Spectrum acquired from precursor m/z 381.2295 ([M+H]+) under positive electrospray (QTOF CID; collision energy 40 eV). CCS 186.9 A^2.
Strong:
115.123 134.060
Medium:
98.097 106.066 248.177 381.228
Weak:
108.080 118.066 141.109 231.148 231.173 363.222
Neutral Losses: H2O (water) to 363.222
Formula: C22H28N4O2
Groups: amide, pyridine, piperidine
Smiles: Cc1ccncc1CC(=O)NCC1CCCN(C(=O)Cc2cnccc2C)C1
